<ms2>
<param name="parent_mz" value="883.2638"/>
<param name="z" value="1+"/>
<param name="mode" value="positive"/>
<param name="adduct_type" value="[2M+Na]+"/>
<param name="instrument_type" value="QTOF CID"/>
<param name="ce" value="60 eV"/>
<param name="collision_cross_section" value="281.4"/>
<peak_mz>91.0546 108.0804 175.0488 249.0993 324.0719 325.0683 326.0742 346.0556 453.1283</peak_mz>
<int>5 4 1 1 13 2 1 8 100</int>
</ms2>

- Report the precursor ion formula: C44H36N12NaO8+
- Which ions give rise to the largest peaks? 453.1283 C22H18N6NaO4+; 108.0804 C7H10N+; 91.0546 C7H7+
- What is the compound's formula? C22H18N6O4
- Report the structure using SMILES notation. O=C(Cn1c(-c2ncccn2)noc1=O)Nc1ccccc1C(=O)NCc1ccccc1
